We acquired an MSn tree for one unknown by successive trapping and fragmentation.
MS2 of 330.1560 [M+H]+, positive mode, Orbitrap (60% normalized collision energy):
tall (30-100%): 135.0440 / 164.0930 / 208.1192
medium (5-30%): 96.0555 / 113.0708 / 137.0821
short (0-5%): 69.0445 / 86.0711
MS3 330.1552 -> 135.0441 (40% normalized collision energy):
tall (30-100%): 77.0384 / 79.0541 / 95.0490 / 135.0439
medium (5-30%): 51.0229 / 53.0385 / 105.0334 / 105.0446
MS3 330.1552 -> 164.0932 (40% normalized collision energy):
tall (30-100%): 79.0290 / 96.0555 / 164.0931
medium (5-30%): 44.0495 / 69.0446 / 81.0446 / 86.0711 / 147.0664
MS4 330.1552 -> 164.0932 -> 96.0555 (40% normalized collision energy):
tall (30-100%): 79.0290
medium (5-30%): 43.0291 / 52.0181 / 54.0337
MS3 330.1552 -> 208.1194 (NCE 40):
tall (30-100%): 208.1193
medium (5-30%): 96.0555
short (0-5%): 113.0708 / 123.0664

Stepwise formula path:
C16H20N5O3+ -(C8H13N5O)-> C8H7O2+
C16H20N5O3+ -(C9H10O3)-> C7H10N5+
C16H20N5O3+ -(C7H6O2)-> C9H14N5O+
{"formula": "C16H19N5O3", "smiles": "Nc1nc(N2CCOCC2)nc(N)c1Cc1ccc2c(c1)OCO2"}
